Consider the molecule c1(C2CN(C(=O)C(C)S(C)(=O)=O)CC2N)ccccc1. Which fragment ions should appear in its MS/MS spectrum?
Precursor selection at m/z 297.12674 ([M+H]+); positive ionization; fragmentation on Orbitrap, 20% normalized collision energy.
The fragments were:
117.06981:5 129.06979:3 145.08855:5 146.09628:45 163.12299:3 193.06400:2 201.11475:4 218.14154:18 280.10071:6 297.12689:100
